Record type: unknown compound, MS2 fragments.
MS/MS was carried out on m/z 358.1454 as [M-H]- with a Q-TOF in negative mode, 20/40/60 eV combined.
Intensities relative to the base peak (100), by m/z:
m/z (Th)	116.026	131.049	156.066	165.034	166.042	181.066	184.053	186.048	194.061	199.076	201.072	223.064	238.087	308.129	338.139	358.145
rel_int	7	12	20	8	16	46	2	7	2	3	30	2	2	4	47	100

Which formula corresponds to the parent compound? C20H22FNO4. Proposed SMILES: N(CC1(O)CCOCC1)C(=O)c1ccc(-c2ccc(OC)cc2)cc1F. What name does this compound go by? 3-fluoro-N-[(4-hydroxyoxan-4-yl)methyl]-4'-methoxy-[1,1'-biphenyl]-4-carboxamide.
